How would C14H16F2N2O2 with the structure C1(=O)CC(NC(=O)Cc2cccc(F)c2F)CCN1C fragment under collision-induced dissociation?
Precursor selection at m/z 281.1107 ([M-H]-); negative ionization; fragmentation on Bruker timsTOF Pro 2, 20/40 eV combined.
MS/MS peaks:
127.0357 999 C7H5F2-
150.0363 148 C8H5FNO-
150.0323 84
